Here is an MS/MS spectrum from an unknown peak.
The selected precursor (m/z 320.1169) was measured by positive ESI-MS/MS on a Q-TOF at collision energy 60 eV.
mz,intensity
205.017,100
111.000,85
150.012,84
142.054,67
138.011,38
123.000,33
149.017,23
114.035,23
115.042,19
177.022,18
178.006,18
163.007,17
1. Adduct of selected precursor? [M+H]+
2. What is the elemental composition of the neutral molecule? C16H18ClN3O2
3. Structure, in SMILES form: CC1CCOCCN1C(=O)c1cnn(-c2cccc(Cl)c2)c1
